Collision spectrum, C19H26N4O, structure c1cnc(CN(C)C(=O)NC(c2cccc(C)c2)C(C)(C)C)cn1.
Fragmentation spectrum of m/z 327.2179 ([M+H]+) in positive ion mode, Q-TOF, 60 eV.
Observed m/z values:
strong (>30%): 81.045 93.045 105.070 119.086 124.087
medium (5-30%): 66.035 77.039 79.055 83.061 91.055 95.061 103.055 117.071
weak (<5%): 109.064 115.055
Collision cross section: 183.4
